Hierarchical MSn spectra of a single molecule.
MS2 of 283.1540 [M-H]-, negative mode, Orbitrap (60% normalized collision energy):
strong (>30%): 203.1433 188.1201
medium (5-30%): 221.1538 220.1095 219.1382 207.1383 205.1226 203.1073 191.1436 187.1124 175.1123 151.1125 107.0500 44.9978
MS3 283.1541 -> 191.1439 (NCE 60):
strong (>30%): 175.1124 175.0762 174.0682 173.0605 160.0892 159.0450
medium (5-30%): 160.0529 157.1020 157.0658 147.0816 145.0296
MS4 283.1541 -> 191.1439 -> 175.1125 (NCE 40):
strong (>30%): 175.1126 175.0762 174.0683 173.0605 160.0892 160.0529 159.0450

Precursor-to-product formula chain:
C15H23O5- -(C2H4O4)-> C13H19O- -(CH4)-> C12H15O-
{"formula": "C15H24O5", "class": "Organic acids and derivatives > Hydroxy acids and derivatives > Alpha hydroxy acids and derivatives", "smiles": "CC1(C)CCCC2(C)C1C(O)C=C(CO)C2(O)C(=O)O"}
